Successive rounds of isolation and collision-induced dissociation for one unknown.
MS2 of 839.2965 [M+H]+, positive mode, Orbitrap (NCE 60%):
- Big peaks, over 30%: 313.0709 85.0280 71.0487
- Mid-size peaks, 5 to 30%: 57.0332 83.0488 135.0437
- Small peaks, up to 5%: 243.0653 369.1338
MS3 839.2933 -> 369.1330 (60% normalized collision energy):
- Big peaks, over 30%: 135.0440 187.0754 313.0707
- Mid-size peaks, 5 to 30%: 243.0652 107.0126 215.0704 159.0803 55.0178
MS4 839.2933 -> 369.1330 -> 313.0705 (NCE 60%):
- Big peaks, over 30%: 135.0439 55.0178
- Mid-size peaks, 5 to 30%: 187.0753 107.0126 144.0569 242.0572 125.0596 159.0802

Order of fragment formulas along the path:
C39H51O20+ -(C18H30O14)-> C21H21O6+ -(C4H8)-> C17H13O6+
Formula: C39H50O20
Smiles: COc1ccc(-c2oc3c(CC=C(C)C)c(OC4OC(CO)C(O)C(O)C4O)cc(O)c3c(=O)c2OC2OC(C)C(O)C(O)C2OC2OC(CO)C(O)C(O)C2O)cc1
Name: Epimedin A
